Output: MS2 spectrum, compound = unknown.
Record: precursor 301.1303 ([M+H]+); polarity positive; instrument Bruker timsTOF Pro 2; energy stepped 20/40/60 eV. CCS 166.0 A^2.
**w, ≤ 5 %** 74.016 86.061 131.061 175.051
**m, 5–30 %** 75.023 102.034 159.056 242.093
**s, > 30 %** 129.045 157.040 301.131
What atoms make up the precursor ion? C15H17N4O3+
m/z 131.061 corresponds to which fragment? C8H7N2+
Identify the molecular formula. C15H16N4O3
What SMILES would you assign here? CNC(=O)C1CN(C(=O)c2ccnc3ccncc23)CCO1
